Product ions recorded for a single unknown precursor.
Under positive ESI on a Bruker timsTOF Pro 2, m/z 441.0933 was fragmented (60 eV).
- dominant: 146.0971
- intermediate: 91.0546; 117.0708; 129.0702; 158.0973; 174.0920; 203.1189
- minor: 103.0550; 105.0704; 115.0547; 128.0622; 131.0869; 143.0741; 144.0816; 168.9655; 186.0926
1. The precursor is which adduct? [M+H]+
2. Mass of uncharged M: 440.0848
3. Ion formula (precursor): C21H22BrN4O2+
4. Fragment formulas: 203.1189 C12H15N2O+, 158.0973 C11H12N+, 146.0971 C10H12N+
5. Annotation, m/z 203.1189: C12H15N2O+
6. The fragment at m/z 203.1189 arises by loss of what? C9H7BrN2O
7. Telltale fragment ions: 91.0546 = benzyl/tropylium
8. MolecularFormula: C21H21BrN4O2
9. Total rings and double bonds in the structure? 13
10. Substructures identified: amide; tertiary amine; benzene ring; pyrrolidine; aryl bromide
11. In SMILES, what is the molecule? NC(=O)C1(c2ccccc2)CCN(Cc2nc(Cc3cccc(Br)c3)no2)C1
